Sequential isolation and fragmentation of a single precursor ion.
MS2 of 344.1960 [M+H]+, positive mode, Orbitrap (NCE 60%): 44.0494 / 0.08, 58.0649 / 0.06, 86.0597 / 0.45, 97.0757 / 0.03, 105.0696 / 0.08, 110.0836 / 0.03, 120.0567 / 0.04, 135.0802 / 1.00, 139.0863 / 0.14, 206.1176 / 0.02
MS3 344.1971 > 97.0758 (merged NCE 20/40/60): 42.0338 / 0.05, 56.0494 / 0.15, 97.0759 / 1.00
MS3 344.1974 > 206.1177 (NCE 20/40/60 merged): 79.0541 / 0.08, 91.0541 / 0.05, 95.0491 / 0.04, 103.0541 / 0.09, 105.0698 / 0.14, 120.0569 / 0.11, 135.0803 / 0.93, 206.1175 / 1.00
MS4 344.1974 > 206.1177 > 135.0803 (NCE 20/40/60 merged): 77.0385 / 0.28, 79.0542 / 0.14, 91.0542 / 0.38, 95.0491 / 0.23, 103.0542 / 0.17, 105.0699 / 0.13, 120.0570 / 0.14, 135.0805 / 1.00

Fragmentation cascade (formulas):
C19H26N3O3+ -(C14H17NO3)-> C5H9N2+
C19H26N3O3+ -(C7H10N2O)-> C12H16NO2+ -(C3H5NO)-> C9H11O+
Question: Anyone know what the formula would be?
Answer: C19H25N3O3
Question: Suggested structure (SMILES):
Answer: COc1cc(CC(=O)N2CCOCC2c2c(C)n[nH]c2C)ccc1C
Question: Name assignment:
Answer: 1-[3-(3,5-dimethyl-1H-pyrazol-4-yl)morpholin-4-yl]-2-(3-methoxy-4-methylphenyl)ethan-1-one
